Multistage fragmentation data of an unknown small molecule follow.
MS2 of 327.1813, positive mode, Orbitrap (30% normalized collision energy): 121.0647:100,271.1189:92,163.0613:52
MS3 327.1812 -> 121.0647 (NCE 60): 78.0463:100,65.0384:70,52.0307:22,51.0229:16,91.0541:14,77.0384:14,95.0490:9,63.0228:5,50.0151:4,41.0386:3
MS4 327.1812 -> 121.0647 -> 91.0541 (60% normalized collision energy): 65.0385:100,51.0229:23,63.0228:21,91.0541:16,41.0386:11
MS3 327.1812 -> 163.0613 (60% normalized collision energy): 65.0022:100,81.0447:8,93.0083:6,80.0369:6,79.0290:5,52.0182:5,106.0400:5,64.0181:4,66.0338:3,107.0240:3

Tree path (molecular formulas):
C18H23N4O2+ -(C10H14N4O)-> C8H9O+ -(CH2O)-> C7H7+
C18H23N4O2+ -(C11H16O)-> C7H7N4O+
1. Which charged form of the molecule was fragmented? [M+H]+
2. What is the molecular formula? C18H22N4O2
3. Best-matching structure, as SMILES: COc1cccc(Cn2nc(C)c3cnn(C(C)(C)C)c3c2=O)c1
